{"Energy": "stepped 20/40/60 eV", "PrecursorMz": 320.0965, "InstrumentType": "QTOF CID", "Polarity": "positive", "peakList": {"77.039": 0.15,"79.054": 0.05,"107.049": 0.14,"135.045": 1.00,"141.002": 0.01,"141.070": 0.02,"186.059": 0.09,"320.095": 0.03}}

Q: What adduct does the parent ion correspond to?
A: [M+H]+
Q: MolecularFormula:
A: C16H17NO4S
Q: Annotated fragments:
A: 186.059 C8H12NO2S+, 135.045 C8H7O2+, 107.049 C7H7O+, 79.054 C6H7+, 77.039 C6H5+
Q: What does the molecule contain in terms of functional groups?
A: amide, sulfone, phenol, benzene ring
Q: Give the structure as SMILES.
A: Cc1ccc(C(=O)NCCS(=O)(=O)c2ccccc2)c(O)c1
